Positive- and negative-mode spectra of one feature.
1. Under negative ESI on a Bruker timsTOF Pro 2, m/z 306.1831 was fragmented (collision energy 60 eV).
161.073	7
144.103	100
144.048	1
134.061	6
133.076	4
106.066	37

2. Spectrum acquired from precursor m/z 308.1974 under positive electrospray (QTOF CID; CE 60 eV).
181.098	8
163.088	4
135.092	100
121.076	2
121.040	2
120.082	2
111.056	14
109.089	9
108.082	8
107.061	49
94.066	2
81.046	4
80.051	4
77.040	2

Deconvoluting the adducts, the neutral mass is 307.1904 from 306.1831 as [M-H]-; 307.1901 from 308.1974 as [M+H]+.
Formula	C16H25N3O3
Fragments	from the [M+H]+ precursor, 135.092 C8H11N2+; 109.089 C7H11N+; 108.082 C7H10N+; 107.061 C6H7N2+; 80.051 C5H6N+
Smiles	CC(C)(C)CN(CC(=O)O)C(=O)Cc1cnn2c1CCCC2
